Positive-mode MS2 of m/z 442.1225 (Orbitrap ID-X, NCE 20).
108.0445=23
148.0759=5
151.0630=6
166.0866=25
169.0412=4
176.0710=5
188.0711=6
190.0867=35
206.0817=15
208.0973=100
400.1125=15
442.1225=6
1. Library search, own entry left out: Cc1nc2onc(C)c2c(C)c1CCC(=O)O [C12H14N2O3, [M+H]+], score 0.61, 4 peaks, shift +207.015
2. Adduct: [M+H]+
3. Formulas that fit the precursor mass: C19H18F3N3O6 (+1.0 ppm), C25H19N3O3S (+1.2 ppm), C18H29Cl2NO5S (+2.0 ppm), C23H16FN7S (-4.5 ppm); 133 CHNOPSFCl formulas within 5 ppm
4. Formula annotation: C19H18F3N3O6
5. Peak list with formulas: 400.1125 C17H17F3N3O5+; 208.0973 C11H14NO3+; 206.0817 C11H12NO3+; 190.0867 C11H12NO2+; 188.0711 C11H10NO2+; 166.0866 C9H12NO2+; 151.0630 C8H9NO2+; 108.0445 C6H6NO+
6. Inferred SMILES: CC(=O)Nc1ccc(OCC(C)(O)C(=O)Nc2ccc([N+](=O)[O-])c(C(F)(F)F)c2)cc1
7. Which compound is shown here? Andarine
